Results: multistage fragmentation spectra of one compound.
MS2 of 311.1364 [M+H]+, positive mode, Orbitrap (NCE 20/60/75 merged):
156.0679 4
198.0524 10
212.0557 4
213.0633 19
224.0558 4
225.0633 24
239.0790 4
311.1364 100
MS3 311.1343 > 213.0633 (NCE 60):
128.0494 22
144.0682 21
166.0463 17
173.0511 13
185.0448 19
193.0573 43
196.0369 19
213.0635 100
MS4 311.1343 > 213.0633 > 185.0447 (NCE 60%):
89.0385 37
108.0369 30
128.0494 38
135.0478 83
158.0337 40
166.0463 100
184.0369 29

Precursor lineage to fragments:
C16H18F3N2O+ -(C6H10O)-> C10H8F3N2+ -(CH2N)-> C9H6F3N+
formula: C16H17F3N2O
smiles: OCC1CCCN(c2ccnc3cc(C(F)(F)F)ccc23)C1
name: {1-[7-(trifluoromethyl)quinolin-4-yl]piperidin-3-yl}methanol
